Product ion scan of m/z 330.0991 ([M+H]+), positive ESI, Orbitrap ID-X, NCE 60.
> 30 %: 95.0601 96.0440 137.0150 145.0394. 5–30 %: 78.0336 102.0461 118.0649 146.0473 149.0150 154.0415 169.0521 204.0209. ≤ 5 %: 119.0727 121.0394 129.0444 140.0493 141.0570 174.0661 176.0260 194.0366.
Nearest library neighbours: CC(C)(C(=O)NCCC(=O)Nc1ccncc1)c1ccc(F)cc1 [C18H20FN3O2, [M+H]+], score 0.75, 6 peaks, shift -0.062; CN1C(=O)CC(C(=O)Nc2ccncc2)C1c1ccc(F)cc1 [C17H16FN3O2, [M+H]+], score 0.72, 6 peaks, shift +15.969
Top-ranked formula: C17H16ClN3O2
Anyone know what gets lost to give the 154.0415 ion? C9H8N2O2
Substructure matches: methoxy, benzene ring, pyridine, pyrimidine, aryl chloride
Tentative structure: c1cccc(Cl)c1C(CNc1cc(=O)n2ccccc2n1)OC
